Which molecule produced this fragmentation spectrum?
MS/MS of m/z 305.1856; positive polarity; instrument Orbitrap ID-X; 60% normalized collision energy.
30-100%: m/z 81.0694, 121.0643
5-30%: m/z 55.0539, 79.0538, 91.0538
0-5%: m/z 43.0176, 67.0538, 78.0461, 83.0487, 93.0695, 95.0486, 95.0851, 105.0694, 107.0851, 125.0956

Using [M+H]+, the arithmetic 305.1856 - 1.0073 gives 304.1783 Da for M.
Mass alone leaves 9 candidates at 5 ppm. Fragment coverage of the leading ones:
C15H26F2N2S -0.5 ppm, 44%
C17H24N2O3 -1.2 ppm, 100%
C11H25N6O2P +2.2 ppm, 100%
C10H24N8OS -3.5 ppm, 100%
C10H21FN8O2 +3.9 ppm, 100%
Parsimony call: C17H24N2O3 (-1.2 ppm, RDBE 7) beats C11H25N6O2P, which covers the fragments equally but needs more heteroatom kinds.
Assign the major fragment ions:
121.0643 C8H9O+, loss of C9H16N2O2; methoxybenzyl
91.0538 C7H7+, loss of C10H18N2O3; benzyl/tropylium
81.0694 C6H9+, loss of C11H16N2O3
79.0538 C6H7+, loss of C11H18N2O3
55.0539 C4H7+, loss of C13H18N2O3
Cleavage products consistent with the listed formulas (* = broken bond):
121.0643 *Cc1ccc(OC)cc1
91.0538 *Cc1ccc(*)cc1
79.0538 *c1ccc(*)cc1
Output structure COc1ccc(CNC(=O)NC2CCC23CCOCC3)cc1, formula C17H24N2O3.
Remember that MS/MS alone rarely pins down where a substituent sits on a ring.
